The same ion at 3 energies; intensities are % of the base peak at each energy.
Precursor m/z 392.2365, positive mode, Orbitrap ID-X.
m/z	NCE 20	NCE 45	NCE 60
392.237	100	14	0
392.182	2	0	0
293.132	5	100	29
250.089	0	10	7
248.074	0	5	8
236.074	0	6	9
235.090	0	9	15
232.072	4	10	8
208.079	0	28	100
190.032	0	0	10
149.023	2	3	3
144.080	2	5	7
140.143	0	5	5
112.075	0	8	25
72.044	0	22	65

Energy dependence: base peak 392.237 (C21H34N3O2S+) at low CE -> 208.079 (C11H14NOS+) at high CE.
- Which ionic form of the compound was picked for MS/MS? [M+H]+
- Interpreted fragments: 293.132 C15H21N2O2S+, 250.089 C13H16NO2S+, 235.090 C12H15N2OS+, 208.079 C11H14NOS+, 112.075 C6H10NO+, 72.044 C3H6NO+
- Give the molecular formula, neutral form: C21H33N3O2S
- Annotated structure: CC1CCN(CCCNC(=O)C2CCc3sc(C(=O)N(C)C)cc3C2)CC1
- Name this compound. N2,N2-DIMETHYL-N5-[3-(4-METHYLPIPERIDIN-1-YL)PROPYL]-4,5,6,7-TETRAHYDRO-1-BENZOTHIOPHENE-2,5-DICARBOXAMIDE
